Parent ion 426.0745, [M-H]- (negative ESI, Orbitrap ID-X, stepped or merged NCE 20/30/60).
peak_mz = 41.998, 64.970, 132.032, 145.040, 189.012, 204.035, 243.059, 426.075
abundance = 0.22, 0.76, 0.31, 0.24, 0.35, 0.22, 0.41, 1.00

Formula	C21H15F2N3O3S
Rdbe	15
Smiles	Fc1ccc(CNS(=O)(=O)c2ccccc2-c2nc(-c3ccc(F)cc3)no2)cc1
Name	2-[3-(4-FLUOROPHENYL)-1,2,4-OXADIAZOL-5-YL]-N-[(4-FLUOROPHENYL)METHYL]BENZENE-1-SULFONAMIDE
